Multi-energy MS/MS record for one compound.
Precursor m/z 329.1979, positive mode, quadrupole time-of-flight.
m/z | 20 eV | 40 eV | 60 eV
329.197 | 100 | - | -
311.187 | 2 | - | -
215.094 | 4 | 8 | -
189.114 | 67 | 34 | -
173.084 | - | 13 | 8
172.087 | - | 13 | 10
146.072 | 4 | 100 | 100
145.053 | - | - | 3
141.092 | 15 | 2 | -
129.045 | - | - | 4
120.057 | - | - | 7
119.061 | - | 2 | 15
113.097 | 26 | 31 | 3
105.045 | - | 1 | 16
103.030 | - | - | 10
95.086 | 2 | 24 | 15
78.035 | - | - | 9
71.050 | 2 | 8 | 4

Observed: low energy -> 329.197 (C18H25N4O2+) base peak; high energy -> 146.072 (C8H8N3+) base peak.
Adduct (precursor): [M+H]+. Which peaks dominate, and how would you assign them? 189.114 C10H13N4+; 173.084 C9H9N4+; 172.087 C10H10N3+; 146.072 C8H8N3+; 141.092 C8H13O2+; 119.061 C7H7N2+; 113.097 C7H13O+; 105.045 C6H5N2+. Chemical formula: C18H24N4O2. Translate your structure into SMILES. CCC1OCCCC1C(=O)N1CCN(c2ncccc2C#N)CC1.
